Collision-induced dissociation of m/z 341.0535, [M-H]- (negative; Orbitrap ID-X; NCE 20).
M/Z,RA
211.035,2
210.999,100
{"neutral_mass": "342.0609", "candidate_formulas": "C16H14N4OS2 (-0.4 ppm), C9H11F4N6O2P (-2.8 ppm), C10H17Cl2FN6S (+3.3 ppm), C9H17F3O8S (+3.4 ppm), C13H15FN4O2S2 (-3.7 ppm); 62 CHNOPSFCl formulas within 5 ppm", "formula": "C16H14N4OS2", "precursor_ion": "C16H13N4OS2-", "groups": "thioether; benzene ring; thiophene; imidazole; pyrimidine", "smiles": "Cc1cc2c(=O)n(C)c(SCc3nc4ccccc4[nH]3)nc2s1"}
